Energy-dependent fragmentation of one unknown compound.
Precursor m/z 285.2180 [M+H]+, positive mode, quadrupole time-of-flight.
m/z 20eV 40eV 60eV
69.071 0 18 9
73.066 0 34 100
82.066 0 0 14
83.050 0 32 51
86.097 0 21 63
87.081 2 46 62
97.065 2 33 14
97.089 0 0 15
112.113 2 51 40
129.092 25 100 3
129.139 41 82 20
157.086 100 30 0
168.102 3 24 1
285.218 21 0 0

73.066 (C4H9O+) becomes the base peak at high energy, while 157.086 (C8H13O3+) holds that role at low energy.
FRAGMENTS	168.102 C9H14NO2+; 157.086 C8H13O3+; 129.139 C7H17N2+; 129.092 C7H13O2+; 112.113 C7H14N+; 97.089 C6H11N+; 97.065 C6H9O+; 87.081 C5H11O+
FORMULA	C15H28N2O3
SMILES	COC(=O)CC(C)(C)CC(=O)N1CCN(C)CC1(C)C
